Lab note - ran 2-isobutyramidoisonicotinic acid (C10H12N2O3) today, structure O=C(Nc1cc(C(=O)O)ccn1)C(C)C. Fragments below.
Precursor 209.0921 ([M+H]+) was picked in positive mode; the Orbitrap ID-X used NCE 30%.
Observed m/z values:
41.038:42 43.054:83 139.050:999 140.034:39 167.045:29 191.081:155 209.092:61
